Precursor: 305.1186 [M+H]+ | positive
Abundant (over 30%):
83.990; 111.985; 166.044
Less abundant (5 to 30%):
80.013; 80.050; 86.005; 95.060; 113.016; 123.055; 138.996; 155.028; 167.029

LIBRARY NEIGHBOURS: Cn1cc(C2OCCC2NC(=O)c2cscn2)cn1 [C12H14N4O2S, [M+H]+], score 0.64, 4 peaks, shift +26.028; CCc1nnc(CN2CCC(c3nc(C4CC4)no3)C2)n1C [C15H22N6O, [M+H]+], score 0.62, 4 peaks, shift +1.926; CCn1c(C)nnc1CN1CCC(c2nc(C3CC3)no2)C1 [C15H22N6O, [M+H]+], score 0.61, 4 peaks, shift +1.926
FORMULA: C13H16N6OS
FRAGMENTS: 166.044 C7H8N3S+, 95.060 C5H7N2+, 80.050 C5H6N+
RDBE: 9
SMILES: CCc1nn2c(=O)cc(CNCCn3cccn3)nc2s1
INSTRUMENT: Bruker timsTOF Pro 2
COLLISION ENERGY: 60 eV
CCS: 176.1
